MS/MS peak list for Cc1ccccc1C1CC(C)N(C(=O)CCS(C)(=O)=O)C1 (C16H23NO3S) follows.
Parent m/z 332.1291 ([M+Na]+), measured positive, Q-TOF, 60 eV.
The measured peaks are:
91.054 100 C7H7+
104.049 22 C7H6N+
116.062 18 C9H8+
115.055 17 C9H7+
129.071 13
77.038 12 C6H5+
128.064 10
102.045 8
103.043 7
206.061 6
